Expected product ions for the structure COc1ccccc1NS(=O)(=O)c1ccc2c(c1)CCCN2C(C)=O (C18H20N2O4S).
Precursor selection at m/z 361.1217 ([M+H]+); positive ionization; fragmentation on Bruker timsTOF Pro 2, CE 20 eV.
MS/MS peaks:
Large (over 30%): [123.069,174.092,238.054,361.122]
Medium (5 to 30%): [108.045,148.077,190.086,240.051]
